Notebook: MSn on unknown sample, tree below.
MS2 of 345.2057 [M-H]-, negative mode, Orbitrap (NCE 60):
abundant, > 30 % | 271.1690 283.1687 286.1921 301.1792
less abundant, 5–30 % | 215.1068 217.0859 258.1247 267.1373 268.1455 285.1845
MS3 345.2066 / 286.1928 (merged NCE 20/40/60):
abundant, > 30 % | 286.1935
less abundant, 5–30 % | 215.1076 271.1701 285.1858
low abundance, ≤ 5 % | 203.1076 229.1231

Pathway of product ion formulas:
C21H29O4-, minus C2H3O2 gives C19H26O2-
Formula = C21H30O4
Smiles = COc1c(C(C)C)cc2c(c1O)C1(C(=O)O)CCCC(C)(C)C1CC2
Name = 12-O-Methylcarnosic acid
